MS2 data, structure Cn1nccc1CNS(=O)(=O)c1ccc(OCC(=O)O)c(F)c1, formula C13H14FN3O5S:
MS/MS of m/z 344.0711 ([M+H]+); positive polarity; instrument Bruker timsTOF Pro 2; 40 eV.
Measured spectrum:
95.0610 -- 100,
110.0719 -- 44,
83.0611 -- 25 C4H7N2+,
96.0586 -- 16,
232.9921 -- 16 C8H6FO5S+,
197.0364 -- 10,
127.0198 -- 9,
169.0297 -- 8 C8H6FO3+,
123.0248 -- 6 C7H4FO+,
185.0251 -- 6,
82.0532 -- 4 C4H6N2+,
344.0725 -- 3 C13H15FN3O5S+,
81.0454 -- 3,
108.0564 -- 3,
112.0329 -- 2
